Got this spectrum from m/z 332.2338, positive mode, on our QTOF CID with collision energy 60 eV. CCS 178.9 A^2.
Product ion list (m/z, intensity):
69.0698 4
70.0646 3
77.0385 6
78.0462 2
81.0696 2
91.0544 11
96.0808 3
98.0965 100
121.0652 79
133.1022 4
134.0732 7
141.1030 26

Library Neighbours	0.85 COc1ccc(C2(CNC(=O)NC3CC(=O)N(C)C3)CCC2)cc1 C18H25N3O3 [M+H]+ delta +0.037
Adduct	[M+H]+
Neutral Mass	331.2260
Formula	C19H29N3O2
Fragments	141.1030 C7H13N2O+, 121.0652 C8H9O+, 98.0965 C6H12N+
Diagnostic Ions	77.0385 = phenyl
Smiles	COc1ccc(C2(CNC(=O)NCC3CCNCC3)CCC2)cc1
